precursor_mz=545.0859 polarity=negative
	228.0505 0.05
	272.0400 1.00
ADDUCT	[2M-H]-
NEUTRAL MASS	273.0471
FORMULA	C11H12FNO4S
GROUPS	carboxylic acid, sulfonamide, benzene ring, pyrrolidine, aryl fluoride
SMILES	C1C(C(=O)O)CCN1S(=O)(=O)c1cccc(F)c1
INSTRUMENT	Bruker timsTOF Pro 2
COLLISION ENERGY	20 eV
CCS	208.1
